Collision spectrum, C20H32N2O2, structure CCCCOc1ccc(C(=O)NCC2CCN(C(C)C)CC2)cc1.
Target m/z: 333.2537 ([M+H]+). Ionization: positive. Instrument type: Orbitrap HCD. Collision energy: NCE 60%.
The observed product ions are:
# >30%
121.028 [C7H5O2+]
# 5-30%
98.096 [C6H12N+]; 121.076 [C7H9N2+]; 140.143 [C9H18N+]; 177.091 [C11H13O2+]
# <5%
44.049 [C2H6N+]
